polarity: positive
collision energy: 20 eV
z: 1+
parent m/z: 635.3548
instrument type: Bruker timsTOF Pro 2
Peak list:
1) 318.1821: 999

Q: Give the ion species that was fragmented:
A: [2M+H]+
Q: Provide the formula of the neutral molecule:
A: C17H23N3O3
Q: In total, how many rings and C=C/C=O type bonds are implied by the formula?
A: 8
